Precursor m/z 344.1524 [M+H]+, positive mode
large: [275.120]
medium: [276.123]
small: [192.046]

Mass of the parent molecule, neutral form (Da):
343.1445
What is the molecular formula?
C17H18FN5O2
Degrees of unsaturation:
11
SMILES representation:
O=C1CCc2cc(C(=O)N3CCCC3Cn3ccnn3)c(F)cc2N1
Putative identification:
7-fluoro-6-[(2S)-2-[(1H-1,2,3-triazol-1-yl)methyl]pyrrolidine-1-carbonyl]-1,2,3,4-tetrahydroquinolin-2-one
MS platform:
Bruker timsTOF Pro 2
Collision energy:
20 eV
CCS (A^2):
184.8
